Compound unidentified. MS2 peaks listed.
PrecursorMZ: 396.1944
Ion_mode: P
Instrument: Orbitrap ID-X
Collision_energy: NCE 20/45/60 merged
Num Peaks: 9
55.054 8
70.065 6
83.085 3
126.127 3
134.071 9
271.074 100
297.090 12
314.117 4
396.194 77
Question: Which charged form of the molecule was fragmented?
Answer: [M+H]+
Question: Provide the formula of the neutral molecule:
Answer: C22H26ClN5
Question: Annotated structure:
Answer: c1c(-c2ccc(Cl)cc2)nn2ccnc(N3CCN(C4CCCCC4)CC3)c12
